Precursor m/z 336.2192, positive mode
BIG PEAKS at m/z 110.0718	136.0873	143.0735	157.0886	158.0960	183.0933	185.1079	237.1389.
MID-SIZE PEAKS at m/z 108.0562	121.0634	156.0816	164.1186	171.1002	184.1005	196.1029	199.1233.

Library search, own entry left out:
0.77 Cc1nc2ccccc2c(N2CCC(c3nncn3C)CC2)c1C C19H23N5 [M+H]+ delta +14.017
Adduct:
[M+H]+
Identify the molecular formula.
C20H25N5
Precursor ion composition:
C20H26N5+
Compound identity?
4-[4-(4-ethyl-4H-1,2,4-triazol-3-yl)piperidin-1-yl]-2,3-dimethylquinoline
Q: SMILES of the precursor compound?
CCn1cnnc1C1CCN(c2c(C)c(C)nc3ccccc23)CC1
Instrument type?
Bruker timsTOF Pro 2
Collision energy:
60 eV
Collision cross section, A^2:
184.3
